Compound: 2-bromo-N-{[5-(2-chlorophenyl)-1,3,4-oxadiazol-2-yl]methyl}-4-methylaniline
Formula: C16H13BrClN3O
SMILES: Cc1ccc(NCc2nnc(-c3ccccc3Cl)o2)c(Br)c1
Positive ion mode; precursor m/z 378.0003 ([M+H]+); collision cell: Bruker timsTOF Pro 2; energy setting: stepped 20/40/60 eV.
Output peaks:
<peaks>
[91.0543, 202] C7H7+
[118.0656, 250] C8H8N+
[119.0730, 340] C8H9N+
[138.9948, 249]
[181.0170, 389] C8H6ClN2O+
[197.9919, 999] C8H9BrN+
</peaks>
